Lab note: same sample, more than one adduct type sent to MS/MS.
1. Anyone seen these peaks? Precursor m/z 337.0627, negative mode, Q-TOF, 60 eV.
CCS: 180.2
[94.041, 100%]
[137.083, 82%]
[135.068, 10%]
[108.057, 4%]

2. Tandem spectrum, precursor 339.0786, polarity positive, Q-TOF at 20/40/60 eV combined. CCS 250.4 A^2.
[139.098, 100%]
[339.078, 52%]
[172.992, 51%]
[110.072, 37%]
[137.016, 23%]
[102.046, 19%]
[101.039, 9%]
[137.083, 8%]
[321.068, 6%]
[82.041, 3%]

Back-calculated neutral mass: 338.0700 from 337.0627 as [M-H]-, 338.0713 from 339.0786 as [M+H]+.
FORMULA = C15H16Cl2N4O
FRAGMENTS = from the [M+H]+ precursor, 172.992 C8H7Cl2+; 139.098 C6H11N4+; 137.016 C8H6Cl+; 110.072 C5H8N3+; 102.046 C8H6+
NAME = 2-(3,4-dichlorophenyl)-1-[3-(4H-1,2,4-triazol-3-yl)pyrrolidin-1-yl]propan-1-one
SMILES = CC(C(=O)N1CCC(c2nnc[nH]2)C1)c1ccc(Cl)c(Cl)c1
